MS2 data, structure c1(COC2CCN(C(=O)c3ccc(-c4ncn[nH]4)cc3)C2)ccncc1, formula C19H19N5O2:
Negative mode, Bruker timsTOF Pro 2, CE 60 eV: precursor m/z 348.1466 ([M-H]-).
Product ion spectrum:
# abundant
143.048 / 199.064 [C10H7N4O-]
# less abundant
115.043 [C8H5N-] / 157.061 / 157.065 [C11H9O-] / 158.064 / 213.080 [C11H9N4O-]
